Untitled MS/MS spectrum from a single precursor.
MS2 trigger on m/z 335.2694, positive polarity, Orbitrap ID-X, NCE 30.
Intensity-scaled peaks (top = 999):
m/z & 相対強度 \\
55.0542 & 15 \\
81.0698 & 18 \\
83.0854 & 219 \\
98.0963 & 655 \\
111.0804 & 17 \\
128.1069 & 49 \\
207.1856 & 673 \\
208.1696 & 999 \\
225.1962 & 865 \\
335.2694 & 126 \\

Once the [M+H]+ adduct is accounted for, M = 335.2694 - 1.0073 = 334.2621 Da.
My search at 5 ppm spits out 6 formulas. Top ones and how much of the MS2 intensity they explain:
C20H34N2O2 +0.3 ppm, 100%
C13H34N8S -1.8 ppm, 26%
C17H35FN2O3 -3.1 ppm, 27%
C13H31FN8O +4.9 ppm, 52%
Result: C20H34N2O2 explains the most MS/MS signal at +0.3 ppm, RDBE 5.
Fragment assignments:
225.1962 C13H25N2O+, loss of C7H10O
208.1696 C13H22NO+, loss of C7H13NO
207.1856 C13H23N2+, loss of C7H12O2
128.1069 C7H14NO+, loss of C13H21NO
98.0963 C6H12N+, loss of C14H23NO2
83.0854 C6H11+, loss of C14H24N2O2
Structure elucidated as O=C(NC1CCCCC1NC(=O)C1CCCCC1)C1CCCCC1; its formula is C20H34N2O2.
